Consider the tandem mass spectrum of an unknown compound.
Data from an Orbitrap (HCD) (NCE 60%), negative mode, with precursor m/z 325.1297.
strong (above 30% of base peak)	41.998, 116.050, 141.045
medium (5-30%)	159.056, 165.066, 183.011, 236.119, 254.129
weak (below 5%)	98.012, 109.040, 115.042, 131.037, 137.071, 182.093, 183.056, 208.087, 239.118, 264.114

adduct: [M-H]-
formula: C17H18N4O3
smiles: O=C1NC(=O)C2(CCCCC2NC(=O)c2cc3ccccc3[nH]2)N1
